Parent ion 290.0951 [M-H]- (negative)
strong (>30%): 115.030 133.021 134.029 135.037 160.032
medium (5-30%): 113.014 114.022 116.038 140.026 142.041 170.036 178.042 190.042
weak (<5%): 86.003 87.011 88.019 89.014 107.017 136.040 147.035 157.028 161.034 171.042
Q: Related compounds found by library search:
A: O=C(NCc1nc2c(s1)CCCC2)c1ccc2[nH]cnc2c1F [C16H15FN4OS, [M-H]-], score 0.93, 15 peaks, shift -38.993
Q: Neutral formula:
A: C14H14FN3O3
Q: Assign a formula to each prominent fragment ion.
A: 160.032 C8H3FN3-; 135.037 C7H4FN2-; 134.029 C7H3FN2-
Q: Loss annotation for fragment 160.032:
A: C6H10O3
Q: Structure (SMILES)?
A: COC(=O)C1(CNC(=O)c2ccc3[nH]cnc3c2F)CC1
Q: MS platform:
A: Bruker timsTOF Pro 2
Q: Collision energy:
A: 60 eV
Q: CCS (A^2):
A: 169.1
